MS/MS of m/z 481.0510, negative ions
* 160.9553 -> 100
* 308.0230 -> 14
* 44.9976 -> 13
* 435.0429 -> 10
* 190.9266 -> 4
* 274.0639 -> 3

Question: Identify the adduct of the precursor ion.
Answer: [M+HCOO]-
Question: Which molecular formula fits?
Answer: C19H18Cl2N4O2S
Question: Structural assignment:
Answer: CSc1nnc(CNC(=O)COc2ccc(Cl)cc2Cl)n1-c1cccc(C)c1
Question: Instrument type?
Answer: Orbitrap ID-X
Question: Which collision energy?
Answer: NCE 20
